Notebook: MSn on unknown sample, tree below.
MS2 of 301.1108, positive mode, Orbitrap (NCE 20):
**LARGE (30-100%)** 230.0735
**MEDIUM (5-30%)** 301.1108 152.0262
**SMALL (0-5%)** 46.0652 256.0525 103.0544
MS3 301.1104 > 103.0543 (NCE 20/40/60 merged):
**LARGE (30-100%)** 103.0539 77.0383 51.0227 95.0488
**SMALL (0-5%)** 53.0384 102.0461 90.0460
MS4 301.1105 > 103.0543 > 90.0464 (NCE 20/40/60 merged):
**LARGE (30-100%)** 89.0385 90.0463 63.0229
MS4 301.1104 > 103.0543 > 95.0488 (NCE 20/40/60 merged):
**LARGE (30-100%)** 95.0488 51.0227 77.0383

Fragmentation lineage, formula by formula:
C17H18ClN2O+ -(C9H11ClN2O)-> C8H7+ -(CH)-> C7H6+
ADDUCT	[M+H]+
FORMULA	C17H17ClN2O
CLASS	Benzoxazines
SMILES	CCN=C1Nc2ccc(Cl)cc2C(C)(c2ccccc2)O1
NAME	6-chloro-N-ethyl-4-methyl-4-phenyl-3,1-benzoxazin-2-amine
